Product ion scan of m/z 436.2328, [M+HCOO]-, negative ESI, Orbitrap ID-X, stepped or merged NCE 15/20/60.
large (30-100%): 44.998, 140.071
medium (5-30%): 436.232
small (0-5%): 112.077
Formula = C22H33NO5
Class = Naphthofurans
Np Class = Terpenoids / Sesquiterpenoids / Drimane sesquiterpenoids
Smiles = CC(=O)NC(C(=O)OC1CCC(C)(C)C2CCC3=C(COC3=O)C12C)C(C)C
Name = Purpuride
